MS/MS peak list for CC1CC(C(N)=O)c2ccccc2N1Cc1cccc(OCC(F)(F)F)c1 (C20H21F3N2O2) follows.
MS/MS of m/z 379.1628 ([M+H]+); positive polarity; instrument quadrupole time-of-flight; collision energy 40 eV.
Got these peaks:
strong (>30%): 189.0529 334.1421 144.0815
medium (5-30%): 146.0971 251.1310 145.0889 130.0659 158.0972 250.1233
weak (<5%): 91.0550 190.1110
